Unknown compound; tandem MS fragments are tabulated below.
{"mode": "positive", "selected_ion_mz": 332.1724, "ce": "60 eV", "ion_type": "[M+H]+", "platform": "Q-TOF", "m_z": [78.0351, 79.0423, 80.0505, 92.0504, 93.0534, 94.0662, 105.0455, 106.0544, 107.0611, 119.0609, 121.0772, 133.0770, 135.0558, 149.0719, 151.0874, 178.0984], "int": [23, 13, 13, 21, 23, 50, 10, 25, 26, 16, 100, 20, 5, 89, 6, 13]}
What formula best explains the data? C16H21N5O3. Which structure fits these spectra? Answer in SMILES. N1(C(=O)c2cnccc2N(C)C)CC(C)OC(c2nc(C)no2)C1.
